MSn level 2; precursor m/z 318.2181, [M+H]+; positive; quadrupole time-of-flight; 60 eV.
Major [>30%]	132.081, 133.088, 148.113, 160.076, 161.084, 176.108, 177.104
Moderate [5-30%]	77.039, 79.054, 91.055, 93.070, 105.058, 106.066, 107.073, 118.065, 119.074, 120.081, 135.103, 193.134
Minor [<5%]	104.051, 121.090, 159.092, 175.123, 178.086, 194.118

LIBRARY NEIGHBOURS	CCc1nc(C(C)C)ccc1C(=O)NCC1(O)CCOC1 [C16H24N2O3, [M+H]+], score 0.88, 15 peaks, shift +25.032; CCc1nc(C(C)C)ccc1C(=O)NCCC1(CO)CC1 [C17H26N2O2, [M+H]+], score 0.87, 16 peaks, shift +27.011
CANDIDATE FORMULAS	C18H27N3O2 (+1.6 ppm), C13H28ClN7 (+4.3 ppm), C16H26F3N3 (+9.3 ppm); 12 CHNOPSFCl formulas within 10 ppm
FORMULA	C18H27N3O2
FRAGMENTS	176.108 C11H14NO+, 133.088 C9H11N+, 132.081 C9H10N+
RDBE	7
SMILES	CC(C)c1ccc(C(=O)NC2CCC(=O)NC2(C)C)c(CC)n1
